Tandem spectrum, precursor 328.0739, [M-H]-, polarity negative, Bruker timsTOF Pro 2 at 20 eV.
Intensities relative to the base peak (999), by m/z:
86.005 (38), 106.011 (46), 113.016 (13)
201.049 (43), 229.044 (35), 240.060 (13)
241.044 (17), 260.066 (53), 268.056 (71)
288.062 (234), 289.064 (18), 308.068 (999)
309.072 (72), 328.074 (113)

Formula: C14H14F3N3OS
Smiles: c1ccc(NCC(=O)NCC(F)(F)F)cc1-c1nc(C)cs1
Name: 2-{[3-(4-methyl-1,3-thiazol-2-yl)phenyl]amino}-N-(2,2,2-trifluoroethyl)acetamide
